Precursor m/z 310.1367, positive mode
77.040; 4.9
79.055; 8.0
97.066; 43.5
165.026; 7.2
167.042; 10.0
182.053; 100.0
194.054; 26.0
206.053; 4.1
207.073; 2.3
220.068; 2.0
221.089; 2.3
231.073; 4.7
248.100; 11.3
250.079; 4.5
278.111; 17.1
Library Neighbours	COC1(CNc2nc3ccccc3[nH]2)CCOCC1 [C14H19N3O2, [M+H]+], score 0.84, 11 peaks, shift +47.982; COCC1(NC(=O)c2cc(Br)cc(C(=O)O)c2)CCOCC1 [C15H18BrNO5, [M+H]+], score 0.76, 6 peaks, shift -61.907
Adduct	[M+H]+
Formula	C15H17F2N3O2
Fragments	194.054 C9H6F2N3+, 182.053 C8H6F2N3+, 97.066 C6H9O+
Smiles	C1CC(CNc2ncnc3cc(F)c(F)cc23)(OC)CCO1
Name	6,7-difluoro-N-[(4-methoxyoxan-4-yl)methyl]quinazolin-4-amine
Instrument	Bruker timsTOF Pro 2
Collision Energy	40 eV
Ccs	171.0
